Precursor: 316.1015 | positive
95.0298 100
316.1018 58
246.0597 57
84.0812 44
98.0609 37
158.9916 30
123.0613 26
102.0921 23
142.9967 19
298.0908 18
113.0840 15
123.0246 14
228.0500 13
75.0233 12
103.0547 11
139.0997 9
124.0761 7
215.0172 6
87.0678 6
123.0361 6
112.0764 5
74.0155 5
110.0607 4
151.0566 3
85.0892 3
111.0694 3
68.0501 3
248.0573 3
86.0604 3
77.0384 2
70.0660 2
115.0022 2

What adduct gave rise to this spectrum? [M+H]+
From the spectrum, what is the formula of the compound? C14H18FNO4S
Determine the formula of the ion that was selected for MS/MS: C14H19FNO4S+
Translate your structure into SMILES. CC(C(=O)N(C)C1CC(O)C1)S(=O)(=O)c1ccc(F)cc1
MS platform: Bruker timsTOF Pro 2
Collision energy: 20/40/60 eV combined
CCS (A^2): 167.0
